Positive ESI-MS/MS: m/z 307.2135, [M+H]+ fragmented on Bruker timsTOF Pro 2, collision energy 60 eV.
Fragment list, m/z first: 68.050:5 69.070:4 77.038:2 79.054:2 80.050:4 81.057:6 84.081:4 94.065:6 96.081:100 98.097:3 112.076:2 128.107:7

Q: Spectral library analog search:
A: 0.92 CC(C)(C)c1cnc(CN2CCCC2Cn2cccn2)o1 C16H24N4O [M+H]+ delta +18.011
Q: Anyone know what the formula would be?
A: C16H26N4O2
Q: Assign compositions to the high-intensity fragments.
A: 128.107 C7H14NO+; 96.081 C6H10N+; 94.065 C6H8N+; 84.081 C5H10N+; 81.057 C5H7N+; 80.050 C5H6N+; 69.070 C5H9+; 68.050 C4H6N+
Q: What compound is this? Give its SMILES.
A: CC1CN(C(=O)CN2CCCC2Cn2cccn2)CC(C)O1
